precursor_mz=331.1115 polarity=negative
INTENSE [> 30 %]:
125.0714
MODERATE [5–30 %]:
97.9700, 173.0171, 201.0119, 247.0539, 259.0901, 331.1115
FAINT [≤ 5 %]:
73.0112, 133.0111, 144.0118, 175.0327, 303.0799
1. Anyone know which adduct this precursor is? [M-H]-
2. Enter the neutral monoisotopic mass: 332.1195
3. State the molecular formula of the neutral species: C17H20N2O3S
4. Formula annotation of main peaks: 259.0901 C14H15N2OS-, 247.0539 C12H11N2O2S-, 201.0119 C10H5N2OS-, 175.0327 C9H7N2S-, 173.0171 C9H5N2S-
5. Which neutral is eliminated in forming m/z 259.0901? C3H4O2
6. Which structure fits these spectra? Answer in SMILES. c1ccccc1-c1nc(NC(=O)CCCC)sc1C(=O)OCC
7. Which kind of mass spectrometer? Orbitrap ID-X
8. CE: 45% (normalized)
